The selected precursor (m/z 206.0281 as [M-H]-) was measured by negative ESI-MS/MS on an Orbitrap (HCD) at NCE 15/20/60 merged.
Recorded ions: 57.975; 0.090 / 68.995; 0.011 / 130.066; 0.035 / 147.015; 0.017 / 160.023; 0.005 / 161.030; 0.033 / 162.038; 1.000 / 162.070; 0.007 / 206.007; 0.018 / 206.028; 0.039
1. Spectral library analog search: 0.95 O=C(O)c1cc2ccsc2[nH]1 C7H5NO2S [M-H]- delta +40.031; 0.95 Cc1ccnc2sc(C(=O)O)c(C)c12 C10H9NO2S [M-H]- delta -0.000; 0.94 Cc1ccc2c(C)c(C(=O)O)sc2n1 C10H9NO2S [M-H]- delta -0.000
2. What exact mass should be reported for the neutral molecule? 207.0354
3. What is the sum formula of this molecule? C10H9NO2S
4. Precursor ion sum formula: C10H8NO2S-
5. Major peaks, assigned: 162.038 C9H8NS-, 161.030 C9H7NS-
6. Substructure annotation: carboxylic acid, pyridine, thiophene
7. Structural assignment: Cc1cc(C)c2cc(C(=O)O)sc2n1
8. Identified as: 4,6-dimethylthieno[2,3-b]pyridine-2-carboxylic acid
